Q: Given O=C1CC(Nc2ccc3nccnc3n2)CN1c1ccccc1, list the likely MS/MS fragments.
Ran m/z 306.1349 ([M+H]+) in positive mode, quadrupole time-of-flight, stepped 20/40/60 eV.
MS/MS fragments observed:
160.0761,100 C10H10NO+ | 147.0670,49 C7H7N4+ | 132.0812,18 C9H10N+ | 117.0574,14 C8H7N+ | 104.0497,12 C7H6N+ | 130.0402,8 C7H4N3+ | 77.0384,8 C6H5+ | 115.0544,4 C9H7+ | 130.0653,3 C9H8N+
CCS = 166.7
